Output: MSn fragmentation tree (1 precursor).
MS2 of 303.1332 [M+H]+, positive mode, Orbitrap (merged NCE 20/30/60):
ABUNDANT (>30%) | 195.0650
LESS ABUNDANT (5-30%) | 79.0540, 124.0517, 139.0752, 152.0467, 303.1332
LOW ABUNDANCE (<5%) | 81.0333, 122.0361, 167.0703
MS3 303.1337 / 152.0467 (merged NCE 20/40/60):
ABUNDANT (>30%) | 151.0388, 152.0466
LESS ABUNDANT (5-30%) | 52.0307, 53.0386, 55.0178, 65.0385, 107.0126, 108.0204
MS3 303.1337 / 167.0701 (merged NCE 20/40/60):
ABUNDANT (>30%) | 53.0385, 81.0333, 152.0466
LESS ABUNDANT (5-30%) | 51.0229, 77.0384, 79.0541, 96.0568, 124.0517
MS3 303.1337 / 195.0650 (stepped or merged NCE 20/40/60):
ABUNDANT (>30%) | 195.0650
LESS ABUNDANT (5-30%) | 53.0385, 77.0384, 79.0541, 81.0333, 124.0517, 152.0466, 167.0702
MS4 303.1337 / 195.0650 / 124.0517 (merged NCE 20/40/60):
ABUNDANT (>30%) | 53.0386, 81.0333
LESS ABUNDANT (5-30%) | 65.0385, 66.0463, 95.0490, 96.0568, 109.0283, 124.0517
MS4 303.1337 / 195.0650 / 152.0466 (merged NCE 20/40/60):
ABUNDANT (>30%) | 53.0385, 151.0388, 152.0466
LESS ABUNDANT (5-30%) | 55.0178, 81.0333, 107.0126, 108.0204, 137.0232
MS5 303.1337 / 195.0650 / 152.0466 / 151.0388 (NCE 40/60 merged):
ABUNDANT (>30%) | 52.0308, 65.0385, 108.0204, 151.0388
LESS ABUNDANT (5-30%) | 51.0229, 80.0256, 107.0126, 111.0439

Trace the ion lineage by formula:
C16H19N2O4+, minus C8H11N2O gives C8H8O3+
C16H19N2O4+, minus C7H8N2O gives C9H11O3+
C16H19N2O4+, minus C6H8N2 gives C10H11O4+, minus C3H3O2 gives C7H8O2+
C16H19N2O4+, minus C6H8N2 gives C10H11O4+, minus C2H3O gives C8H8O3+, minus H gives C8H7O3+
{"formula": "C16H18N2O4", "smiles": "COc1cc(C(=O)NCc2ccccn2)cc(OC)c1OC"}
